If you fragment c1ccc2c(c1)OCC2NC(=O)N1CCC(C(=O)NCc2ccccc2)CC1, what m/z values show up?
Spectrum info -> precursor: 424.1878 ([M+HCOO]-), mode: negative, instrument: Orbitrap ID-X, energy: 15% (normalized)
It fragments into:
44.998	100
217.133	26
263.139	3
332.043	3
378.048	2
378.181	20
